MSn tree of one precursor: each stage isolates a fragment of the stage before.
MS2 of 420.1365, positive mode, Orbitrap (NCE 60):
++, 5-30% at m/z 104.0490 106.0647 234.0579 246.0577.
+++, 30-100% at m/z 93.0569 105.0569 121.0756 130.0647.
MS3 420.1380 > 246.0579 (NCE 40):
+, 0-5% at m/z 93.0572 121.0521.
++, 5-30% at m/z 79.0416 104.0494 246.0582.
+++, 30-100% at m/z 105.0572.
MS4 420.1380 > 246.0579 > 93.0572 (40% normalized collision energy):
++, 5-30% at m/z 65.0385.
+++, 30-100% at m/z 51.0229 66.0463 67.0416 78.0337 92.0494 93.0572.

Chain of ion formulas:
C23H22N3O3S+ -(C10H10N2O)-> C13H12NO2S+ -(C7H5O2S)-> C6H7N+
Which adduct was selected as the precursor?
[M+H]+
Which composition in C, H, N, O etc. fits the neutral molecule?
C23H21N3O3S
SMILES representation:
O=C(Cc1c[nH]c2ccccc12)NCC(c1cccnc1)S(=O)(=O)c1ccccc1
